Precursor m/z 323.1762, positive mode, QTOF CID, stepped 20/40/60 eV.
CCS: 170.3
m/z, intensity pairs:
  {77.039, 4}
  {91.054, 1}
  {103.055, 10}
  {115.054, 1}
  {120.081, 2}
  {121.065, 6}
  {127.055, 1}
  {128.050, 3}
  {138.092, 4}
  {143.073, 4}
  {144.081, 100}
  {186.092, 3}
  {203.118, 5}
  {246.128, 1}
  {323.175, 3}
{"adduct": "[M+H]+", "diagnostic_ions": "77.039 = phenyl", "formula": "C20H22N2O2", "rdbe": "11", "name": "N-(2-hydroxy-1-phenylethyl)-3-(1-methyl-1H-indol-3-yl)propanamide", "smiles": "Cn1cc(CCC(=O)NC(CO)c2ccccc2)c2ccccc21"}
